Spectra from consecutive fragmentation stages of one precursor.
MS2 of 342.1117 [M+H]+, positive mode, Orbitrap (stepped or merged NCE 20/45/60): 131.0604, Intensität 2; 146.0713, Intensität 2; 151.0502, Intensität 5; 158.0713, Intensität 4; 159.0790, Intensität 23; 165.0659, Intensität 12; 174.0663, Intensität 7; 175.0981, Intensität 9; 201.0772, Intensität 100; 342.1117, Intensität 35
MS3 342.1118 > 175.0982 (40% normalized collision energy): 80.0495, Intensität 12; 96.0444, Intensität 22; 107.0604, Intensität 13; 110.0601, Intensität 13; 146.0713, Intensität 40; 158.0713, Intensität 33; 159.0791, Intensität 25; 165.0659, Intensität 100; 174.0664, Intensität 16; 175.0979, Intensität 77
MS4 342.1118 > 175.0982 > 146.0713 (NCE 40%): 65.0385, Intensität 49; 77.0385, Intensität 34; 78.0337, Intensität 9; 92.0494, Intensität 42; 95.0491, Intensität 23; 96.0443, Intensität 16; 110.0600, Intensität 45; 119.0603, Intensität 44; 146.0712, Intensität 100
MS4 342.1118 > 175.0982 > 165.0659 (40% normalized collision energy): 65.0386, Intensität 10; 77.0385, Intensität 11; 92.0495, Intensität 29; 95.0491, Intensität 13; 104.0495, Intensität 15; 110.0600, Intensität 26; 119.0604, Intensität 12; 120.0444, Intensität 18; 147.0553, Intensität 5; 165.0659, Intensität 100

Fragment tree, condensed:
C17H17ClN5O+ -(C8H6ClNO)-> C9H11N4+ -(CH3N)-> C8H8N3+
1. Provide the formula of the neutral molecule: C17H16ClN5O
2. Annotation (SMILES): O=C(NCc1cccc(Cl)c1)NCc1ccnc(-n2ccnc2)c1
